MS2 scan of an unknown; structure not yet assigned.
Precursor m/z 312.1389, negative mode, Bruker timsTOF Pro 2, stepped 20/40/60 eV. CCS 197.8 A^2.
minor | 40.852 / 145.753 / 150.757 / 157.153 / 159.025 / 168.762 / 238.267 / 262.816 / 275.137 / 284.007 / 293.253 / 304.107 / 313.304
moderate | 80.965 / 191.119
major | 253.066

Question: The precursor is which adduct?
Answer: [M-H]-
Question: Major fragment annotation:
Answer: 253.066 C11H13N2O3S-, 191.119 C11H15N2O-
Question: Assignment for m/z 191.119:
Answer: C11H15N2O-
Question: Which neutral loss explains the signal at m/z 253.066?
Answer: C3H9N
Question: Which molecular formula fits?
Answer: C14H23N3O3S
Question: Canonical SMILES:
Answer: CCc1ccc(C(=O)NCCNS(=O)(=O)NC(C)C)cc1
